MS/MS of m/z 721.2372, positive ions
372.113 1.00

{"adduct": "[2M+Na]+", "formula": "C17H17F2N3O3", "instrument": "Bruker timsTOF Pro 2", "collision_energy": "stepped 20/40/60 eV", "ccs": "247.8"}
